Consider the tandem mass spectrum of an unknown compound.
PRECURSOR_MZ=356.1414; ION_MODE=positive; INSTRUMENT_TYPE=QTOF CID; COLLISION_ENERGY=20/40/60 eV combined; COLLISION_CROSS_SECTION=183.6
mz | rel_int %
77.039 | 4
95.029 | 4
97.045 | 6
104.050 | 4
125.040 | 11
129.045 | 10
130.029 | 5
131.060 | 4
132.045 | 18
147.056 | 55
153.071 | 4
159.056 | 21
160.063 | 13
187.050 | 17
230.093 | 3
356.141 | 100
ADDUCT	[M+H]+
FORMULA	C19H18FN3O3
GROUPS	amide, benzene ring, pyrimidine, aryl fluoride
SMILES	CC(COc1ccccc1F)NC(=O)Cn1cnc2ccccc2c1=O
